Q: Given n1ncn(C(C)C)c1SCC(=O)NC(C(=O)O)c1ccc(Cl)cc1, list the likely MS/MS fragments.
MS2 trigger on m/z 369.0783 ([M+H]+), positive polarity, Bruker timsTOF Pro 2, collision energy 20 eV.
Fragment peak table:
ProductMz,INTENSITY,label
114.013,3,C3H4N3S+
140.027,8,C7H7ClN+
142.007,21,C4H4N3OS+
159.034,2,C4H7N4OS+
169.005,3,C8H6ClO2+
184.054,100,C7H10N3OS+
186.032,3,C8H9ClNO2+
281.027,2,C11H10ClN4OS+
327.032,11,C12H12ClN4O3S+
369.079,40,C15H18ClN4O3S+
CCS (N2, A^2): 188.6
